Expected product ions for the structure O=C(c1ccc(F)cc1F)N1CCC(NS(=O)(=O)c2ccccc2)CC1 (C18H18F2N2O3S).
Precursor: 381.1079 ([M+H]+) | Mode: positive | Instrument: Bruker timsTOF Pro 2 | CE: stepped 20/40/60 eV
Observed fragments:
mz = np.array([113.0200,141.0151,170.0419,224.0887,381.1080])
y = np.array([11,100,2,27,18])
CCS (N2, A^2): 182.1
